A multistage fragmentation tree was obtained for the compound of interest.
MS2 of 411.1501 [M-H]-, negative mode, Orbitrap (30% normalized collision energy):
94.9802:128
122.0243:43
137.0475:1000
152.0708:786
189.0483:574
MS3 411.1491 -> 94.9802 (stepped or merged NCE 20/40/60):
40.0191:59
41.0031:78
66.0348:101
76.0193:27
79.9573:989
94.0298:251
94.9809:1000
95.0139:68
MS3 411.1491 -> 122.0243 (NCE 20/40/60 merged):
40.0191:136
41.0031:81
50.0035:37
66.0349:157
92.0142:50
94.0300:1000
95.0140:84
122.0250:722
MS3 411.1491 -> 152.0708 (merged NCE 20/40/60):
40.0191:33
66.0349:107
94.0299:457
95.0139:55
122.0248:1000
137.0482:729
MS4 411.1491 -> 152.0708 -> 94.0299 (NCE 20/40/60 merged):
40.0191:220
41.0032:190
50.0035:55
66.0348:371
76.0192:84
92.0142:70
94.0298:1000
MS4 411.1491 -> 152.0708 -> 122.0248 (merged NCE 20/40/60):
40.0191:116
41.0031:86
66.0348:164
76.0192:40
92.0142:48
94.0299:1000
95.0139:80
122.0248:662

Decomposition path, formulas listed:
C21H23N4O3S- -(C13H13N3OS)-> C8H10NO2- -(C3H6O)-> C5H4NO-
C21H23N4O3S- -(C13H13N3OS)-> C8H10NO2- -(C2H6)-> C6H4NO2-
Question: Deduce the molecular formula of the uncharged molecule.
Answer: C21H24N4O3S
Question: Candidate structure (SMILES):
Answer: COc1cccc(NC(=O)NCCn2nc(-c3ccsc3)cc2C2CC2)c1OC
